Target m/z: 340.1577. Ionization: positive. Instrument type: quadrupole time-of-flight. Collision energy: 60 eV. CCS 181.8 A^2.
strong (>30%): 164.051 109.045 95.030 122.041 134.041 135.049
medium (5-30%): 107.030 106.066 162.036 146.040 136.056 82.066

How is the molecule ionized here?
[M+H]+
Molecule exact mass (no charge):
339.1495
Ion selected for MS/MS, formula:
C18H19FN5O+
Which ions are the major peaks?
109.045 C7H6F+, 95.030 C6H4F+, 82.066 C5H8N+
Peak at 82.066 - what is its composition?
C5H8N+
The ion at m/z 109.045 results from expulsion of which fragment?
C11H13N5O
Characteristic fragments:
109.045 = fluorobenzyl
Determine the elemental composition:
C18H18FN5O
How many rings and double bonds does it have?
12
Structural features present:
amide, benzene ring, piperidine, aryl fluoride
Q: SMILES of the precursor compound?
O=C(c1cn(-c2ccc(F)cc2)nn1)N1CCC(n2cccc2)CC1
